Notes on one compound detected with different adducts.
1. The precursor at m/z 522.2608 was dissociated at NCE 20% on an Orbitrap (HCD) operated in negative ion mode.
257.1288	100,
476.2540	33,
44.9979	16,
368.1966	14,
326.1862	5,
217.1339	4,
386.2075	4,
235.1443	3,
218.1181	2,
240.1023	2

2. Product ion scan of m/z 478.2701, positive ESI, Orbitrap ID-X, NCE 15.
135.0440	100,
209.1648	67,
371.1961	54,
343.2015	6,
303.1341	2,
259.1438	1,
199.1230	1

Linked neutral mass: 477.2626 from 522.2608 as [M+HCOO]-, 477.2628 from 478.2701 as [M+H]+
- From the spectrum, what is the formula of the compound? C28H35N3O4
- Identify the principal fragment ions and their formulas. from the [M+HCOO]- precursor, 476.2540 C28H34N3O4-; 368.1966 C21H26N3O3-; 326.1862 C19H24N3O2-; 257.1288 C15H17N2O2-; 217.1339 C13H17N2O-
- What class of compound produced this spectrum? Benzoic acids and derivatives
- Putative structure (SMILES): COc1ccc(C(=O)N(C2CCCC2)C2(C(=O)NCc3ccccc3)CCN(C(C)=O)CC2)cc1
- Title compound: 1-ACETYL-N-BENZYL-4-(N-CYCLOPENTYL4-METHOXYBENZAMIDO)PIPERIDINE-4-CARBOXAMIDE
